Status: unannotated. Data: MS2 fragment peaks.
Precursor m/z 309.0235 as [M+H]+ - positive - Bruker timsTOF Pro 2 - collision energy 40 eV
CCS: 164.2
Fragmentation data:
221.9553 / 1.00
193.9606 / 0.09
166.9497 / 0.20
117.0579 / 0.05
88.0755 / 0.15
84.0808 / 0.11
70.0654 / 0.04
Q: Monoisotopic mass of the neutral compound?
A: 308.0160
Q: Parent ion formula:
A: C13H14BrN2O2+
Q: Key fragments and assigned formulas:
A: 221.9553 C9H5BrNO+; 193.9606 C8H5BrN+; 117.0579 C8H7N+; 88.0755 C4H10NO+; 70.0654 C4H8N+
Q: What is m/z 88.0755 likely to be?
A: C4H10NO+
Q: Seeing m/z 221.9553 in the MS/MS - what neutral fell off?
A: C4H9NO
Q: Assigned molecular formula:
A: C13H13BrN2O2
Q: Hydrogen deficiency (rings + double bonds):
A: 8
Q: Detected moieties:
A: amide; alcohol; benzene ring; indole; aryl bromide
Q: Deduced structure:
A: CC1(O)CN(C(=O)c2cc3c(Br)cccc3[nH]2)C1
